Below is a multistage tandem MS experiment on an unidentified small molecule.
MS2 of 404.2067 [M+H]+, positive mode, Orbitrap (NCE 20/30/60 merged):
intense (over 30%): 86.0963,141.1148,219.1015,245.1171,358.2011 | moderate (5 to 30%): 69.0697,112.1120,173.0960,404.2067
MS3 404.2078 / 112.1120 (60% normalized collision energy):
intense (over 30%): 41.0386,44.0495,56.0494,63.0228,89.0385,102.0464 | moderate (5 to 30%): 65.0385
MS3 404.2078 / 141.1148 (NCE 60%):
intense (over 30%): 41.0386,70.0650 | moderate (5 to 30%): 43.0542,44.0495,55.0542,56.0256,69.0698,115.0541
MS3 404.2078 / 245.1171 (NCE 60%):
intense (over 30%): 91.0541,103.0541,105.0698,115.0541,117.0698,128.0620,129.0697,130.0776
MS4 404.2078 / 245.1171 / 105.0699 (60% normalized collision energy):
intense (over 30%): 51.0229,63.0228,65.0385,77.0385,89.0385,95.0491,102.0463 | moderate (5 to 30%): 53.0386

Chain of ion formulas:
C22H30NO6+, minus C15H16O6 gives C7H14N+
C22H30NO6+, minus C14H15O5 gives C8H15NO+
C22H30NO6+, minus C7H13NO3 gives C15H17O3+
FORMULA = C22H29NO6
CLASS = Organic acids and derivatives / Carboxylic acids and derivatives
NAME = EiM07-16925
SMILES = CCCc1cc(=O)oc2c(C)c(OC(C)C(=O)NC(C(=O)O)C(C)CC)ccc12
